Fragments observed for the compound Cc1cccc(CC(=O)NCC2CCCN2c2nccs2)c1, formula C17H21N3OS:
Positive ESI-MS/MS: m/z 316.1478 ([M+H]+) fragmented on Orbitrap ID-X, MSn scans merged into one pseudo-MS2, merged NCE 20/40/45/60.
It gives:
Major [> 30 %]: 167.0638 316.1474 139.0324 113.0167 184.0903
Moderate [5–30 %]: 58.9949 105.0697 86.0058 112.0215 51.0229 77.0385 99.0136
